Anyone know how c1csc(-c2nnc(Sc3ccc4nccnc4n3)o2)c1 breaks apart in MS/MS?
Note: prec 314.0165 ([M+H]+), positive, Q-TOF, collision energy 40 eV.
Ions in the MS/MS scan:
Product m/z;I(rel);Ion
94.9954;0.037;
95.9905;0.063;
108.9986;1.000;
123.0015;0.552;C5H3N2S+
126.9676;0.060;
135.0017;0.262;C6H3N2S+
150.9967;0.429;C6H3N2OS+
162.0126;0.342;C7H4N3S+
205.0185;0.033;
Collision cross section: 165.0
